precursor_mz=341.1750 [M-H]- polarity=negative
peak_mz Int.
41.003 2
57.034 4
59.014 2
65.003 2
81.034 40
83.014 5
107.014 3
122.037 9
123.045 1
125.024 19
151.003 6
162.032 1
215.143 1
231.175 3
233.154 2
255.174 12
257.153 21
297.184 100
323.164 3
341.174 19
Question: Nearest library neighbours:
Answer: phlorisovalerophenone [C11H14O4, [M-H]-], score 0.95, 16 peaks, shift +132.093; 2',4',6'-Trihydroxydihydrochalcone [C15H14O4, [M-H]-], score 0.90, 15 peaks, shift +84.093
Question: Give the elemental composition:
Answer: C21H26O4
Question: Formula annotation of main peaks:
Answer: 297.184 C20H25O2-; 125.024 C6H5O3-; 81.034 C5H5O-
Question: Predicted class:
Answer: Organic oxygen compounds > Organooxygen compounds > Carbonyl compounds
Question: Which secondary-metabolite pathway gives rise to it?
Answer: Polyketides / Phloroglucinols
Question: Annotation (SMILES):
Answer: c1c(O)cc(O)c(C(=O)CCCCCCCCc2ccccc2)c1O
Question: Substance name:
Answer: 9-phenyl-1-(2,4,6-trihydroxyphenyl)nonan-1-one
Question: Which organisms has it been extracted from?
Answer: Knema austrosiamensis, Horsfieldia glabra
Question: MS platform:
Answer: Orbitrap ID-X
Question: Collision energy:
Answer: 45% (normalized)
